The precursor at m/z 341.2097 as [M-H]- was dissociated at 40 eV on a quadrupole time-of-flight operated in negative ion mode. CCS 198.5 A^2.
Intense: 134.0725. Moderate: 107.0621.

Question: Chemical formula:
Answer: C18H26N6O
Question: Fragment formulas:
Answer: 134.0725 C7H8N3-, 107.0621 C6H7N2-
Question: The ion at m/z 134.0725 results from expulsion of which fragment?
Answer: C11H17N3O
Question: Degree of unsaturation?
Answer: 9
Question: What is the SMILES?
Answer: Cc1nn(C(C)(C)C)cc1C(C)NC(=O)Nc1cnc(C2CC2)nc1
